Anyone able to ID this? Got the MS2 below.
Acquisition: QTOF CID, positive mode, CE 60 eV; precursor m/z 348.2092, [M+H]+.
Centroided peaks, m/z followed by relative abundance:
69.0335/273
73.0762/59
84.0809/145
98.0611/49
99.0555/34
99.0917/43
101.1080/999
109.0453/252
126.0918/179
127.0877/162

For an [M+H]+ ion, the uncharged species has mass 348.2092 - 1.0073 = 347.2019 Da.
Accurate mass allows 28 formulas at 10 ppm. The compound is C19H26FN3O2 (+2.9 ppm, 8 rings plus double bonds).
Taking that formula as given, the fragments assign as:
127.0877 C6H11N2O+, loss of C13H16FNO
126.0918 C7H12NO+, loss of C12H15FN2O
109.0453 C7H6F+, loss of C12H21N3O2; fluorobenzyl
101.1080 C5H13N2+, loss of C14H14FNO2
84.0809 C5H10N+, loss of C14H17FN2O2
73.0762 C3H9N2+, loss of C16H18FNO2
69.0335 C4H5O+, loss of C15H22FN3O
Substructure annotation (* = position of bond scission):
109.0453 *Cc1ccccc1F
101.1080 *N1CCCN(*)CC1
69.0335 *C(=O)C1CC1
Everything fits 4-cyclopropanecarbonyl-N-[1-(2-fluorophenyl)propan-2-yl]-1,4-diazepane-1-carboxamide, C19H26FN3O2, SMILES c1(F)ccccc1CC(C)NC(=O)N1CCCN(C(=O)C2CC2)CC1.
